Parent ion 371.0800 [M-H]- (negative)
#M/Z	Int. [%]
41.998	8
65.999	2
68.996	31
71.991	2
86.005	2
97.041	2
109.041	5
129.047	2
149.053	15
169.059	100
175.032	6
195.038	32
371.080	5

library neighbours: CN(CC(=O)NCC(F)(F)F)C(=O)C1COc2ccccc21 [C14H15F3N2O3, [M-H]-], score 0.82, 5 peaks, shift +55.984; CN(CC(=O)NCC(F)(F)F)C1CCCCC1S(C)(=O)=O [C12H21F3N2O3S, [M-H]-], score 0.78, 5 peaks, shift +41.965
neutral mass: 372.0868
formula: C15H15F3N4O2S
fragments: 195.038 C6H6F3N2O2-; 169.059 C5H8F3N2O-; 68.996 CF3-
groups: amide; urea; benzene ring; trifluoromethyl
smiles: CC(NC(=O)Nc1csnc1-c1ccccc1)C(=O)NCC(F)(F)F
instrument: Orbitrap ID-X
collision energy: NCE 15/20/60 merged
